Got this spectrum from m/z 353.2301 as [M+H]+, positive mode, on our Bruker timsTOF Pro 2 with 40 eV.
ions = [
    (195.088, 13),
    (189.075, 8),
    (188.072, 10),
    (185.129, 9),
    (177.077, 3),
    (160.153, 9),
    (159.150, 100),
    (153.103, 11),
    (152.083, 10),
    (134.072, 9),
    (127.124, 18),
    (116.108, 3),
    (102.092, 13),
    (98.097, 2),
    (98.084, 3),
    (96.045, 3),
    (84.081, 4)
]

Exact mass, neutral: 352.2223. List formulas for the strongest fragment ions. 159.150 C8H19N2O+, 127.124 C7H15N2+, 102.092 C5H12NO+. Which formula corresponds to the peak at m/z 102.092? C5H12NO+. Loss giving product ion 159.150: C8H10N4O2. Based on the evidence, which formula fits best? C16H28N6O3. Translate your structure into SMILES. COCCN1CCN(C(=O)NCc2nnc(C3CCCO3)[nH]2)CC1C.
